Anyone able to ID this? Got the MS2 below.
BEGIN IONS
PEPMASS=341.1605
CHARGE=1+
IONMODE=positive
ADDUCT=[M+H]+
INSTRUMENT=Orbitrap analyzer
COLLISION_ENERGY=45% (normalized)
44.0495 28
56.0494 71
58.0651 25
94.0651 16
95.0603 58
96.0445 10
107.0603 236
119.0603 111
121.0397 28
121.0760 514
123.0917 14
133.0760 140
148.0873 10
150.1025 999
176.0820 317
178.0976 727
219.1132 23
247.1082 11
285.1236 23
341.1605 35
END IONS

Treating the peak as [M+H]+ leaves a neutral of 341.1605 - 1.0073 = 340.1532 Da.
Candidate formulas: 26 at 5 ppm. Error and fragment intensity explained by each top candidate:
C18H20N4O3 -0.9 ppm, 100%
C13H21ClN8O +1.6 ppm, 99%
C12H21N8O2P +2.1 ppm, 99%
C11H20N10OS -2.9 ppm, 100%
C15H21FN4O4 -4.3 ppm, 99%
Parsimony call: C18H20N4O3 (-0.9 ppm, RDBE 11) beats C11H20N10OS, which covers the fragments equally but needs more heteroatom kinds.
Which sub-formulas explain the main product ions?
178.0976 C9H12N3O+, loss of C9H9NO2
176.0820 C9H10N3O+, loss of C9H11NO2
150.1025 C8H12N3+, loss of C10H9NO3
121.0760 C7H9N2+, loss of C11H12N2O3
107.0603 C6H7N2+, loss of C12H14N2O3
Match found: C18H20N4O3 / c1cc(NC(=O)N2CCN(c3cccnc3)C(=O)C2)ccc1OCC
